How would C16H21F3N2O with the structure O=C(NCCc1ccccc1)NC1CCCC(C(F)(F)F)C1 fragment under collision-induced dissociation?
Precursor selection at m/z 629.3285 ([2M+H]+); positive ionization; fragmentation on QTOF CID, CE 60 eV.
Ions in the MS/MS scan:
103.055 2
105.070 100 C8H9+
122.097 32
131.067 4 C7H9F2+
168.100 10 C7H13F3N+
CCS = 245.1
